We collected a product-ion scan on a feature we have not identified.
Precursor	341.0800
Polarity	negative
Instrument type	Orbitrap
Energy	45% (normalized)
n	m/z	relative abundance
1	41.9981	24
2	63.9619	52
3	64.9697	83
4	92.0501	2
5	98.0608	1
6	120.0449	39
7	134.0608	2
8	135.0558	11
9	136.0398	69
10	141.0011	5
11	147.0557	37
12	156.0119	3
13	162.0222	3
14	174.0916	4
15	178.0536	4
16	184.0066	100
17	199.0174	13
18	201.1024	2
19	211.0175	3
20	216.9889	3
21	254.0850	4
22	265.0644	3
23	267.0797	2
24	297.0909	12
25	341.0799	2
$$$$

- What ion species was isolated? [M-H]-
- Identify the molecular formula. C14H18N2O6S
- SMILES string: COC1(C(=O)O)CCN(S(=O)(=O)c2ccc(C(N)=O)cc2)CC1
